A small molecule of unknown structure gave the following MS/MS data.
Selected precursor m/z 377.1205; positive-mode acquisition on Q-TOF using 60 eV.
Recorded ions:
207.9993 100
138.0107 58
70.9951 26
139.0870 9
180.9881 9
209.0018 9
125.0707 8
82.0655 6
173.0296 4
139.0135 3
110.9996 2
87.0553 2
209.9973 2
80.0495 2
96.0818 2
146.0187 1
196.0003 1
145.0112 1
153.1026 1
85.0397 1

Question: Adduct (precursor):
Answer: [M+H]+
Question: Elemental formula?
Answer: C18H21ClN4OS
Question: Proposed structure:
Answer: O=C1NCCN1C1CCN(Cc2csc(-c3ccc(Cl)cc3)n2)CC1
Question: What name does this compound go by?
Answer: 1-(1-{[2-(4-chlorophenyl)-1,3-thiazol-4-yl]methyl}piperidin-4-yl)imidazolidin-2-one
